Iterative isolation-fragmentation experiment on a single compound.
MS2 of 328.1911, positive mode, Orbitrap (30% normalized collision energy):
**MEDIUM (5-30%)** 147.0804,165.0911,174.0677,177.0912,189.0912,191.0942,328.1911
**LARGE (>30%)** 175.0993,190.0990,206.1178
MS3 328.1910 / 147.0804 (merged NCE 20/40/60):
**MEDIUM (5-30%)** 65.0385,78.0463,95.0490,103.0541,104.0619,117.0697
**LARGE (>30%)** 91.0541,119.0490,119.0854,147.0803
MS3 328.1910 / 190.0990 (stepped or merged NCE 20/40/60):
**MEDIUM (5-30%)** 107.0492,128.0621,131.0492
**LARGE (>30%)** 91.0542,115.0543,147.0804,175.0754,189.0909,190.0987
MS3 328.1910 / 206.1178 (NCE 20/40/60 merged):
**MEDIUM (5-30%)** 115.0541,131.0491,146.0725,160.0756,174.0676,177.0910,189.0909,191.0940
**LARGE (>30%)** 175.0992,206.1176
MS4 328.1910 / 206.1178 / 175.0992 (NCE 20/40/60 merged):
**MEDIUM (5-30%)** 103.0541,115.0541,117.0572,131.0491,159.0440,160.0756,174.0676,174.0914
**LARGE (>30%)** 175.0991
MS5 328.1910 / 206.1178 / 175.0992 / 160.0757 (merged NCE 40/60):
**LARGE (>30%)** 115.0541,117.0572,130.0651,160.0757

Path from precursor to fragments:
C20H26NO3+, minus C10H15NO2 gives C10H11O+
C20H26NO3+, minus C8H12NO gives C12H14O2+
C20H26NO3+, minus C8H10O gives C12H16NO2+, minus CH3O gives C11H13NO+, minus CH3 gives C10H10NO+
{"adduct": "[M+H]+", "formula": "C20H25NO3", "smiles": "CCc1ccc(OCC2NCCc3cc(OC)c(OC)cc32)cc1"}
